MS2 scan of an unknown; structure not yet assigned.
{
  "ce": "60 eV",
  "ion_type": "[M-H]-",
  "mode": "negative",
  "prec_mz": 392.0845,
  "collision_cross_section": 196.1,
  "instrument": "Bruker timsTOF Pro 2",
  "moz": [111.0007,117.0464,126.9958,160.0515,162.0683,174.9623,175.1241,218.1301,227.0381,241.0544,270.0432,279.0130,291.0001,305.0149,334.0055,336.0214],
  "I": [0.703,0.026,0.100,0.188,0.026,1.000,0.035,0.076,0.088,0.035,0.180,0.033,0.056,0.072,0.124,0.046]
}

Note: [M-H]- assumed; M = 392.0845 + 1.0073 = 393.0918 Da.
Q: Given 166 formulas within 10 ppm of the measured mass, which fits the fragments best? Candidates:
C10H20N9O2PS2 -0.3 ppm, 100%
C18H20ClN3O3S +1.0 ppm, 99%
C17H20N3O4PS +1.4 ppm, 100%
C17H22Cl2FNO4 +2.0 ppm, 99%
Fragment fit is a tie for C18H20ClN3O3S and C10H20N9O2PS2. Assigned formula C18H20ClN3O3S (+1.0 ppm, RDBE 10).
Going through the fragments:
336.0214 C14H11ClN3O3S-, loss of C4H8
334.0055 C14H9ClN3O3S-, loss of C4H10
305.0149 C14H10ClN2O2S-, loss of C4H9NO
291.0001 C13H8ClN2O2S-, loss of C5H11NO
218.1301 C12H16N3O-, loss of C6H3ClO2S
175.1241 C11H15N2-, loss of C7H4ClNO3S
174.9623 C6H4ClO2S-, loss of C12H15N3O
160.0515 C8H6N3O-, loss of C10H13ClO2S
111.0007 C6H4Cl-, loss of C12H15N3O3S
Formula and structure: C18H20ClN3O3S; S(=O)(=O)(Nc1ccc(N2CCCCC2)cc1C(N)=O)c1ccc(Cl)cc1
